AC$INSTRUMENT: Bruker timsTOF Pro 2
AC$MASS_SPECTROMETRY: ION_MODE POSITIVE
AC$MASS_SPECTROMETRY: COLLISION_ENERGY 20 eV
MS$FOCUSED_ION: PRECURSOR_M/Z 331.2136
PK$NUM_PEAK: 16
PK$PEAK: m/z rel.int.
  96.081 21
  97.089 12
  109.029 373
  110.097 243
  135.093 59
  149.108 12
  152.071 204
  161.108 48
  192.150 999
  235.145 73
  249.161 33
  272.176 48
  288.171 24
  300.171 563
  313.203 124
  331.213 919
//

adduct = [M+H]+
formula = C18H26N4O2
smiles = Cc1cc(C(=O)N(C)CC2CCCN(C)C2c2ccnn2C)co1
name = N,5-dimethyl-N-{[(2R,3S)-1-methyl-2-(1-methyl-1H-pyrazol-5-yl)piperidin-3-yl]methyl}furan-3-carboxamide
